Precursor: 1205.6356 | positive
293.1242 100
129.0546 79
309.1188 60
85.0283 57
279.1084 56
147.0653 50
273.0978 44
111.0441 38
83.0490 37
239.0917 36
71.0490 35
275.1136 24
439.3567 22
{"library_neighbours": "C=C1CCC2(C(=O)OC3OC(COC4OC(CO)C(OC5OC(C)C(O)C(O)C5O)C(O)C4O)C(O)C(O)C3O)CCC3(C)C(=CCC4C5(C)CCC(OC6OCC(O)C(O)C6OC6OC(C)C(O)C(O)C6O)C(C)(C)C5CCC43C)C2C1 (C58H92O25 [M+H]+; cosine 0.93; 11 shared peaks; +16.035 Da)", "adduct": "[M+H]+", "formula": "C59H96O25", "precursor_ion": "C59H97O25+", "fragments": "309.1188 C12H21O9+; 293.1242 C12H21O8+; 279.1084 C11H19O8+; 129.0546 C6H9O3+; 85.0283 C4H5O2+", "class": "Lipids and lipid-like molecules > Prenol lipids", "np_class": "Terpenoids > Triterpenoids", "smiles": "C=C(C)C1CCC2(C(=O)OC3OC(COC4OC(CO)C(OC5OC(C)C(O)C(O)C5O)C(O)C4O)C(O)C(O)C3O)CCC3(C)C(CCC4C5(C)CCC(OC6OCC(O)C(O)C6OC6OC(C)C(O)C(O)C6O)C(C)(C)C5CCC43C)C12", "name": "Cussosaponin C", "main_genus": "Pulsatilla", "instrument": "Orbitrap ID-X, MSn scans merged into one pseudo-MS2", "collision_energy": "merged NCE 15/20/40/60"}
